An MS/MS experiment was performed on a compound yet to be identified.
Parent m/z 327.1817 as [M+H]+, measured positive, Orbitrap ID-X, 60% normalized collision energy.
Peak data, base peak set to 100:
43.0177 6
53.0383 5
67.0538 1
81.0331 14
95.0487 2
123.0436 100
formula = C18H22N4O2
smiles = Cc1ccnc(N2CC3CN(C(=O)c4cc(C)oc4C)CC3C2)n1
